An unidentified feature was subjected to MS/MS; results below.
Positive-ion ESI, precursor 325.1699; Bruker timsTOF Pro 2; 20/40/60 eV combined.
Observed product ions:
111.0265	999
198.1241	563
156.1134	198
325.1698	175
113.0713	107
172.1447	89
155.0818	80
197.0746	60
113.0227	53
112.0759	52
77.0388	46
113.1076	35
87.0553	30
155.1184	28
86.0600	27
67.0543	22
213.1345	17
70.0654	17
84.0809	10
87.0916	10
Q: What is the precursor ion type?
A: [M+H]+
Q: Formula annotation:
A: C15H24N4O2S
Q: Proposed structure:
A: CC(=O)N1CCN(CCNC(=O)NCc2sccc2C)CC1
